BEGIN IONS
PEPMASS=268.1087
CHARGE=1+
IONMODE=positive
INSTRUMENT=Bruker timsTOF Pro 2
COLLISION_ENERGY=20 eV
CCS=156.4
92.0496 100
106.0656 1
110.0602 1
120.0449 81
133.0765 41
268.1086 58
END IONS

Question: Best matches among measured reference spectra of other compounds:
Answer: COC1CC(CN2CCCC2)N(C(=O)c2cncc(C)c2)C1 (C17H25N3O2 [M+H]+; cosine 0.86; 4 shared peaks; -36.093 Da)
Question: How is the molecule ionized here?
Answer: [M+H]+
Question: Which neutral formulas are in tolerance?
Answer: C10H16F3N3S (-1.0 ppm), C12H14FN3O3 (-1.9 ppm), C15H13N3O2 (+2.4 ppm), C8H10FN9O (+8.2 ppm), C11H19ClFNO3 (-8.7 ppm); 19 CHNOPSFCl formulas within 10 ppm
Question: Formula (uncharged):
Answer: C15H13N3O2
Question: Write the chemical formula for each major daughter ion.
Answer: 133.0765 C8H9N2+; 120.0449 C7H6NO+; 92.0496 C6H6N+
Question: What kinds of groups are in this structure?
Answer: amide, benzene ring, pyridine
Question: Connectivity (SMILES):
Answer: Cc1cccc(C(=O)N(C)c2nc3ccccc3o2)n1
